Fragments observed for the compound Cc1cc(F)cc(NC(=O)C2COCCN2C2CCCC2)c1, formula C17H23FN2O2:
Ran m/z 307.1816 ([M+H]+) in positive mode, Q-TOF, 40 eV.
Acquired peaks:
<pre>
154.123 | 100
86.061 | 99
</pre>
